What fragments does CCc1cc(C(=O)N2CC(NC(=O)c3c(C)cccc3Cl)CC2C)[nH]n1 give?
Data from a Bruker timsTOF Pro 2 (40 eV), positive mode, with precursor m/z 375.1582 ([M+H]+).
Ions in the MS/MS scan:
Major (30-100%)	153.011 [C8H6ClO+] 123.056 [C6H7N2O+]
Moderate (5-30%)	125.016 [C7H6Cl+]
Minor (0-5%)	84.081 [C5H10N+] 253.111 [C13H18ClN2O+]
CCS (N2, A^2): 191.5
